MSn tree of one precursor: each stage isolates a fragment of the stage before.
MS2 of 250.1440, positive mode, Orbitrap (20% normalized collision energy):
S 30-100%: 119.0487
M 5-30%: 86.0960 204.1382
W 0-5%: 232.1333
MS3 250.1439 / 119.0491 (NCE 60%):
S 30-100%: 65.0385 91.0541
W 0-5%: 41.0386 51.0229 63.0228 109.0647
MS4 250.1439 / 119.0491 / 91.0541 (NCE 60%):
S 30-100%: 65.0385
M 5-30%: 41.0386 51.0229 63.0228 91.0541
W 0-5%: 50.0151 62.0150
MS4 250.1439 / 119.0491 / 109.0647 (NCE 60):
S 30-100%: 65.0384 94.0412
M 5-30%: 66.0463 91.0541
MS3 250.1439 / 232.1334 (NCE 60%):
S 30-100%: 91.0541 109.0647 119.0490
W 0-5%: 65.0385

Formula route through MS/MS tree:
C14H20NO3+, minus C6H13NO2 gives C8H7O+, minus CO gives C7H7+
C14H20NO3+, minus H2O gives C14H18NO2+
1. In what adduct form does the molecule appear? [M+H]+
2. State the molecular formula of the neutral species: C14H19NO3
3. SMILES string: Cc1cccc(C(=O)NC(CC(C)C)C(=O)O)c1
